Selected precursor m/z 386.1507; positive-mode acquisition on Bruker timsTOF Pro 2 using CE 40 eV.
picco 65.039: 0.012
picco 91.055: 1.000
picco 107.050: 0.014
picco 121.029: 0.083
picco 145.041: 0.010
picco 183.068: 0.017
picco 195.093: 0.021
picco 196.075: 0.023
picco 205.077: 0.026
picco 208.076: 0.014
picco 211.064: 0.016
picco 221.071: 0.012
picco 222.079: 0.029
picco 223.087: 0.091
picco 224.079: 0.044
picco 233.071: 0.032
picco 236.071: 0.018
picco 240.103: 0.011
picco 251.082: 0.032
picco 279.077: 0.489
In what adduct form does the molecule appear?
[M+H]+
Which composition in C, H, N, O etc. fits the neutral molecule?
C23H19N3O3
Diagnostic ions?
91.055 = benzyl/tropylium
Structure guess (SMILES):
N#Cc1ccccc1NC(=O)COc1cccc(C(=O)NCc2ccccc2)c1
